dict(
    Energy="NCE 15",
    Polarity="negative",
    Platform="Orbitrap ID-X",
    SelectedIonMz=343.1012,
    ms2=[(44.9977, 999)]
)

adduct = [M+HCOO]-
candidate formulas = C8H16F2N6O2S (+2.2 ppm), C15H19FO3S (-3.0 ppm), C13H13F3N4O (-3.9 ppm); 18 CHNOPSFCl formulas within 5 ppm
formula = C13H13F3N4O
groups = amide, benzene ring, trifluoromethyl
smiles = CCC(=O)NCc1cn(-c2cccc(C(F)(F)F)c2)nn1
